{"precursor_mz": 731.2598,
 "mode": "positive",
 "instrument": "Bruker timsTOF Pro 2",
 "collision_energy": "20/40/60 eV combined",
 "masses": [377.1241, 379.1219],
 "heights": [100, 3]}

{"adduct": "[2M+Na]+", "formula": "C17H23ClN2O4", "precursor_ion": "C34H46Cl2N4NaO8+"}
